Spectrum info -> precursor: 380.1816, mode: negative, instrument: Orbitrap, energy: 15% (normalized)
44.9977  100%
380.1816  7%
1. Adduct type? [M+HCOO]-
2. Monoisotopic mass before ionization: 335.1845
3. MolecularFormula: C17H25N3O4
4. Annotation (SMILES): C1CC(NC(=O)NC2CCC(O)CC2)CCN1C(=O)c1ccco1
